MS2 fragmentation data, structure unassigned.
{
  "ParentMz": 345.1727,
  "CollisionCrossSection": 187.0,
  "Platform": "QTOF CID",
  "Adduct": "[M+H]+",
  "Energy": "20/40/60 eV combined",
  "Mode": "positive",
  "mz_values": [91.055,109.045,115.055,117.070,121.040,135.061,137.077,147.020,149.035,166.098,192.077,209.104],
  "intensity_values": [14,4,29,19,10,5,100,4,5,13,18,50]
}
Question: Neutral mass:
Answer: 344.1649
Question: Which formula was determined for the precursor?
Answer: C18H22FN4O2+
Question: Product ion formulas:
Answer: 209.104 C9H13N4O2+, 137.077 C9H10F+, 115.055 C9H7+
Question: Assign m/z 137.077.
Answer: C9H10F+
Question: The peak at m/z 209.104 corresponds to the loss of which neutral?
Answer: C9H9F
Question: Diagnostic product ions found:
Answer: 109.045 = fluorobenzyl, 91.055 = benzyl/tropylium
Question: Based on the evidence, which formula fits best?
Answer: C18H21FN4O2
Question: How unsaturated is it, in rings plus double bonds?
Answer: 10
Question: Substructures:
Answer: amide; urea; benzene ring; pyridine; aryl fluoride
Question: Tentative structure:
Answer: Cc1cc(F)ccc1C(C)NC(=O)Nc1ccc(C(=O)N(C)C)cn1
